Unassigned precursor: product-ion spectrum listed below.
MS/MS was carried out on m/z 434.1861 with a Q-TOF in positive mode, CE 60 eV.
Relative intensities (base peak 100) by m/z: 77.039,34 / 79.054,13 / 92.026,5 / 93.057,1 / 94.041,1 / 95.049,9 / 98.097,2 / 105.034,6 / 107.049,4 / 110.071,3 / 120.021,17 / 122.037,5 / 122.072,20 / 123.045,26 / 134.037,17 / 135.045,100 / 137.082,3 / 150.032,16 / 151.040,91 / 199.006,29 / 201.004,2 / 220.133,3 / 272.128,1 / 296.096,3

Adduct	[M+H]+
Formula	C20H27N5O4S
Smiles	COc1ccc(S(=O)(=O)N2CCCCCC2)cc1C(=O)NCc1nnc2n1CCC2
